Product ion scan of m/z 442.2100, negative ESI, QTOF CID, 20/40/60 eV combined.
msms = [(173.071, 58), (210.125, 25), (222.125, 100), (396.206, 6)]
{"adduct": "[M+HCOO]-", "formula": "C21H27N5O3", "precursor_ion": "C22H28N5O5-", "fragments": "396.206 C21H26N5O3-; 222.125 C11H16N3O2-; 210.125 C10H16N3O2-; 173.071 C10H9N2O-", "smiles": "CC(CNC(=O)N1CCC(NC(=O)C2CC2)CC1)c1nc(-c2ccccc2)no1"}
